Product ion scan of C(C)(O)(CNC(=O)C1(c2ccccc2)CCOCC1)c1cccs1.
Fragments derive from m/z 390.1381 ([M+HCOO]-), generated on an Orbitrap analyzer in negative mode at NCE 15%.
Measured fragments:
mz 44.9976 | h 162; mz 260.1281 | h 225 | ion C15H18NO3-; mz 344.1315 | h 999 | ion C19H22NO3S-
